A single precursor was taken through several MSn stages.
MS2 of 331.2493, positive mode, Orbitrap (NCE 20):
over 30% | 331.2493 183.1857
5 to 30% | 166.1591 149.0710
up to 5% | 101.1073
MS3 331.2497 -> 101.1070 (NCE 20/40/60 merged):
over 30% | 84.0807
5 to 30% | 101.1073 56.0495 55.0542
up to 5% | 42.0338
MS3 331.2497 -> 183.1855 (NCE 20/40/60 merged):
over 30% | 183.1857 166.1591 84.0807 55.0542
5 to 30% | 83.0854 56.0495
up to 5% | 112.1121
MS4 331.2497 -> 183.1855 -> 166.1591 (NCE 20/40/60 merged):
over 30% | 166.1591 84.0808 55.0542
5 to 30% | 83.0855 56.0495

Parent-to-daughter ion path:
C19H31N4O+ -(C14H18N2O)-> C5H13N2+
C19H31N4O+ -(C8H8N2O)-> C11H23N2+ -(H3N)-> C11H20N+
Adduct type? [M+H]+. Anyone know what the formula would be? C19H30N4O. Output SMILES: Cc1ccc(NC(=O)NCC2CCCN2C2CCCCC2)c(C)n1.
